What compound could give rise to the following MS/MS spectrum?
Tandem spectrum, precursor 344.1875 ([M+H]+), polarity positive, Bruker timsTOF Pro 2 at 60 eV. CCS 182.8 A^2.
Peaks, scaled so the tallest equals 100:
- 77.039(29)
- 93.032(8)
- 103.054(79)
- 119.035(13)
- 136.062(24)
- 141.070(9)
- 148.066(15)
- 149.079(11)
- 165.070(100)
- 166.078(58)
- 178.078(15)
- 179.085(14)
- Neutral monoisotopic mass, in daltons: 343.1797
- Which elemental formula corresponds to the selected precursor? C21H22N5+
- What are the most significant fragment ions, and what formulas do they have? 166.078 C13H10+, 165.070 C13H9+, 136.062 C5H6N5+, 103.054 C8H7+, 77.039 C6H5+
- What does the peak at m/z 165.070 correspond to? C13H9+
- Seeing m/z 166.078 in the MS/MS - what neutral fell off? C8H12N5
- Fingerprint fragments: 136.062 = protonated adenine, 77.039 = phenyl
- Formula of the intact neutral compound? C21H21N5
- What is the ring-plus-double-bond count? 14
- Predicted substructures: benzene ring; imidazole; pyrimidine
- Substance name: N-(2,2-diphenylethyl)-9-ethyl-9H-purin-6-amine
- Proposed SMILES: c1cccc(C(CNc2ncnc3c2ncn3CC)c2ccccc2)c1
